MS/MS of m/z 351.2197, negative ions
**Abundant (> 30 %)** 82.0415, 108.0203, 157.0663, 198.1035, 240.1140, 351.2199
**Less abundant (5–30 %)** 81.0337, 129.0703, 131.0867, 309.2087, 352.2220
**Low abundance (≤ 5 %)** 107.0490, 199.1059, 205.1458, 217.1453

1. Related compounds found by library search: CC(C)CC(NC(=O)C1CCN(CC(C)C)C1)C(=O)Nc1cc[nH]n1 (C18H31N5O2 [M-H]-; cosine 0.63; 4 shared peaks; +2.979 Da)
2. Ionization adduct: [M-H]-
3. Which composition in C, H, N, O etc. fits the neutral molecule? C21H28N4O
4. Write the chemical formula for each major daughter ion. 240.1140 C14H14N3O-, 198.1035 C12H12N3-, 157.0663 C11H9O-, 108.0203 C4H2N3O-, 82.0415 C3H4N3-
5. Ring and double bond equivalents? 10
6. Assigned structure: CCN1CCC(n2nccc2NC(=O)CC2CC2c2ccccc2)CC1
7. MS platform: Bruker timsTOF Pro 2
8. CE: 40 eV
9. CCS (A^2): 196.0
